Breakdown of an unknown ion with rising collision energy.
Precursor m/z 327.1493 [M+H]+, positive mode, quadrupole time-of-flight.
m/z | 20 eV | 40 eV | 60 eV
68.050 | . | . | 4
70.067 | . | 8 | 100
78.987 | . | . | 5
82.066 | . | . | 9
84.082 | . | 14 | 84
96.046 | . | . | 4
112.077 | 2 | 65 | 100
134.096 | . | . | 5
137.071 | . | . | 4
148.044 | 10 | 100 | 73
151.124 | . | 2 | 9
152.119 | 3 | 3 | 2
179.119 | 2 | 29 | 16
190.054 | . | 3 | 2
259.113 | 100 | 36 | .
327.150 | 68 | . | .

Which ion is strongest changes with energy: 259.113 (C11H19N2O3S+) at the low end, 112.077 (C6H10NO+) at the high end.
Dominant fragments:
259.113 C11H19N2O3S+, 179.119 C10H15N2O+, 148.044 C5H10NO2S+, 112.077 C6H10NO+, 84.082 C5H10N+, 70.067 C4H8N+
Molecular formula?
C14H22N4O3S
Candidate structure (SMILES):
CS(=O)(=O)N1CCCC1C(=O)N1CCCC1Cn1cccn1
Compound:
1-{[1-(1-methanesulfonylpyrrolidine-2-carbonyl)pyrrolidin-2-yl]methyl}-1H-pyrazole
